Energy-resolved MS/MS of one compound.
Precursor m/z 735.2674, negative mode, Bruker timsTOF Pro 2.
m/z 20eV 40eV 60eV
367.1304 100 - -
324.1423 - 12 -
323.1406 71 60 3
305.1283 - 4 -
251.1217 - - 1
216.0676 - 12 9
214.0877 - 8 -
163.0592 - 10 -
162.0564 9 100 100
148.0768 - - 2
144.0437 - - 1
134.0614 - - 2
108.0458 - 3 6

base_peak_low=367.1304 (C20H19N2O5-); base_peak_high=162.0564 (C9H8NO2-)
Question: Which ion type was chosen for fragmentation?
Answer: [2M-H]-
Question: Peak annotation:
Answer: 367.1304 C20H19N2O5-, 323.1406 C19H19N2O3-, 216.0676 C12H10NO3-, 162.0564 C9H8NO2-
Question: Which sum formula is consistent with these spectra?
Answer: C20H20N2O5
Question: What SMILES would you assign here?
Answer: CC1Oc2ccccc2N(CCC(=O)NC(C(=O)O)c2ccccc2)C1=O
